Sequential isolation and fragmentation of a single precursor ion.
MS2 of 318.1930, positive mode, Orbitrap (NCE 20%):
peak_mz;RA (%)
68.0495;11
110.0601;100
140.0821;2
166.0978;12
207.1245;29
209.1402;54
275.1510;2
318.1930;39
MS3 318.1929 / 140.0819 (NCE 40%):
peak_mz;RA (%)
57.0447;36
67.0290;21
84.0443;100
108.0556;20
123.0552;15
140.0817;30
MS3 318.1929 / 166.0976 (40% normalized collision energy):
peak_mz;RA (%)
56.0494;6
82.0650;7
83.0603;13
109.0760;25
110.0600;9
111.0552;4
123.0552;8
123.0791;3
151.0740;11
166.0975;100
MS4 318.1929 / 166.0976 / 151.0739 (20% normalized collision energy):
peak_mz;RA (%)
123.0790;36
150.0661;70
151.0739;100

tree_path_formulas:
C16H24N5O2+, minus C10H14N2O gives C6H10N3O+
C16H24N5O2+, minus C8H12N2O gives C8H12N3O+, minus CH3 gives C7H9N3O+
ADDUCT: [M+H]+
FORMULA: C16H23N5O2
SMILES: COc1cc(C)nc(N2CCN(Cc3c(C)noc3C)CC2)n1
